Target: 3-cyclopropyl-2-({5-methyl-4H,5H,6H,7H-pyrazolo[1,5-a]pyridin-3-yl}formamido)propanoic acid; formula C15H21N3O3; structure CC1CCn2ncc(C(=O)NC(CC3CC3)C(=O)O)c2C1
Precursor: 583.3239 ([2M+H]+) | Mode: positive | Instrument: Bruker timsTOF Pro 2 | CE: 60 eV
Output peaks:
121.040 | 2 C6H5N2O+ / 137.108 | 16 C8H13N2+ / 163.087 | 100 C9H11N2O+ / 246.161 | 14 C14H20N3O+ / 292.166 | 53 C15H22N3O3+
